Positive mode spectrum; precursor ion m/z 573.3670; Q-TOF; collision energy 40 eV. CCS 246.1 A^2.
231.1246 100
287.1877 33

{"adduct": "[2M+H]+", "formula": "C16H22N4O", "fragments": "287.1877 C16H23N4O+, 231.1246 C12H15N4O+", "smiles": "CCN(C(=O)c1ncn(C(C)(C)C)n1)c1ccccc1C", "name": "1-tert-butyl-N-ethyl-N-(2-methylphenyl)-1H-1,2,4-triazole-3-carboxamide"}
